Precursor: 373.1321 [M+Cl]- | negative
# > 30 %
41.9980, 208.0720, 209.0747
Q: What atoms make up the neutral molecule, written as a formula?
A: C20H22N2O3
Q: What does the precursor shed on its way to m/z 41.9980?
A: C19H22ClNO2
Q: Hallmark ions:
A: 41.9980 = cyanate
Q: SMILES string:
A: Cc1ccccc1OCC(=O)NCC1CC(=O)N(c2ccccc2)C1
Q: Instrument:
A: Orbitrap ID-X
Q: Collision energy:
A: NCE 60
